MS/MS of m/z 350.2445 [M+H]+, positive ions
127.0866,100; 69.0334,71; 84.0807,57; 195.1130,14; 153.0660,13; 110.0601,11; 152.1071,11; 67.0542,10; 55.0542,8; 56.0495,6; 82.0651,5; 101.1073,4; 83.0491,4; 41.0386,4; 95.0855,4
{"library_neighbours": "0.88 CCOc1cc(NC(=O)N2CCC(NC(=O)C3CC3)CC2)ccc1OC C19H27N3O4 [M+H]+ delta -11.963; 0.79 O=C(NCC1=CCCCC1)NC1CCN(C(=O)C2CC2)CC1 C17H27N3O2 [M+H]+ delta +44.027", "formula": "C19H31N3O3", "diagnostic_ions": "84.0807 = tetrahydropyridinium (piperidine type)", "smiles": "C1(C(C)(C)CNC(=O)NC2CCN(C(=O)C3CC3)CC2)=CCOCC1", "instrument": "Orbitrap ID-X", "collision_energy": "NCE 60"}
